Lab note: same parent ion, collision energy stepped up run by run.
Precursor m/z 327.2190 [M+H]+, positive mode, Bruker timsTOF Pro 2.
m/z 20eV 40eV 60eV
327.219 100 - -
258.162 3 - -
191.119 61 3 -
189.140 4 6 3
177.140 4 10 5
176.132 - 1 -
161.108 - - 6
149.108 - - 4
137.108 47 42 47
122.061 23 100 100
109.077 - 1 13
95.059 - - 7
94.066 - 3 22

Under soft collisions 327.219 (C19H27N4O+) leads; under hard collisions 122.061 (C7H8NO+) leads.
FRAGMENTS	191.119 C11H15N2O+, 177.140 C11H17N2+, 137.108 C8H13N2+, 122.061 C7H8NO+, 109.077 C6H9N2+, 94.066 C6H8N+
FORMULA	C19H26N4O
SMILES	COc1ccc(CN2CCCC2c2nc3c(n2C)CCCC3)cn1
NAME	2-{1-[(6-methoxypyridin-3-yl)methyl]pyrrolidin-2-yl}-1-methyl-4,5,6,7-tetrahydro-1H-1,3-benzodiazole
